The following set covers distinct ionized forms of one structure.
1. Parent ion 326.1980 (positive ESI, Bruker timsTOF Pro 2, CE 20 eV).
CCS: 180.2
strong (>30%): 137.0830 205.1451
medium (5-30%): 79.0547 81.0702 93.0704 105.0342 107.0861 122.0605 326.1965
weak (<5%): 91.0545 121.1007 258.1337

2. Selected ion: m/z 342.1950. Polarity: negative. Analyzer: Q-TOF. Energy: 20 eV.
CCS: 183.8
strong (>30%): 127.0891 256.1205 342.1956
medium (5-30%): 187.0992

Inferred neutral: 343.2013 from 326.1980 as [M+H-H2O]+, 343.2023 from 342.1950 as [M-H]-
formula: C18H25N5O2
fragments: from the [M+H-H2O]+ precursor, 205.1451 C11H17N4+, 137.0830 C6H9N4+, 122.0605 C7H8NO+, 105.0342 C7H5O+, 79.0547 C6H7+
smiles: CC(C)(O)CCn1nnc(C2(NC(=O)c3ccccc3)CCCC2)n1
name: N-{1-[2-(3-hydroxy-3-methylbutyl)-2H-1,2,3,4-tetrazol-5-yl]cyclopentyl}benzamide
